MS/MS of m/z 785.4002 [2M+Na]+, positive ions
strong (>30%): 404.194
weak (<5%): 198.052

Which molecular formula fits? C22H27N3O3. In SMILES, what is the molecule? CN(Cc1ccccc1N1CCOCC1)C(=O)CCNC(=O)c1ccccc1. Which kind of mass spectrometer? Bruker timsTOF Pro 2. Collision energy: 20/40/60 eV combined. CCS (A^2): 284.5.
